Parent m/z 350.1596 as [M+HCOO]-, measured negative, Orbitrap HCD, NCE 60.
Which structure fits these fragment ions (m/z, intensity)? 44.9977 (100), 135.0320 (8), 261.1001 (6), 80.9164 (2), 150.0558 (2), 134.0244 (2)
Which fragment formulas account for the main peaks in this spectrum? 261.1001 C14H15NO4-. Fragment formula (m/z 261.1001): C14H15NO4-. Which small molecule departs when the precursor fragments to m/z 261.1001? C4H9O2. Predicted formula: C17H23NO4. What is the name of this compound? (2RS,3SR)-2-ethyl-N-[(4S)-6-methoxy-3,4-dihydro-2H-1-benzopyran-4-yl]oxolane-3-carboxamide. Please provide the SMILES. CCC1OCCC1C(=O)NC1CCOc2ccc(OC)cc21.
